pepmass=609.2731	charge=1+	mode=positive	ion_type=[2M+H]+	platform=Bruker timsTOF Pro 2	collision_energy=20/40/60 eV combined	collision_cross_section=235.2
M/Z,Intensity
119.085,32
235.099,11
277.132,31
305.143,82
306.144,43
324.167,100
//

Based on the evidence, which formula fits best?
C18H16N4O
In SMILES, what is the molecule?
Cc1cccc2c1CCN2C(=O)c1cccc(-n2ccnn2)c1
Compound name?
4-methyl-1-[3-(1H-1,2,3-triazol-1-yl)benzoyl]-2,3-dihydro-1H-indole
